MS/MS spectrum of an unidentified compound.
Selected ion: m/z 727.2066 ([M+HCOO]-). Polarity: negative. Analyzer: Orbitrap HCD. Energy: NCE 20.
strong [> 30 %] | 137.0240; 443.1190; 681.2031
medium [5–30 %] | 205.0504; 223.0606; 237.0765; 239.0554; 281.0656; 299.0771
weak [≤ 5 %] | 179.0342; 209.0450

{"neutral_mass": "682.2109", "neutral_losses": "CH2O2 (formic acid from the adduct) to 681.2031", "diagnostic_ions": "179.0342 = caffeate", "formula": "C31H38O17", "smiles": "COc1cc(C=CC(=O)OC2C(O)C(CO)OC2(CO)OC2OC(COC(=O)c3ccc(O)cc3)C(O)C(O)C2O)cc(OC)c1OC", "name": "Tenuifoliside A"}
